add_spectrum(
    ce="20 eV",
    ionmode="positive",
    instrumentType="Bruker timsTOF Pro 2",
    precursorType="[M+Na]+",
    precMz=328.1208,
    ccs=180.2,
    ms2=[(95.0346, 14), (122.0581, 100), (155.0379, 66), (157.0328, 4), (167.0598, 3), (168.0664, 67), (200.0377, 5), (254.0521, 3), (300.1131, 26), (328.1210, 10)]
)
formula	C14H19N5OS
groups	amide, thioether, benzene ring
smiles	Cc1ccc(-n2nnnc2SC(C)C(=O)N(C)C)c(C)c1
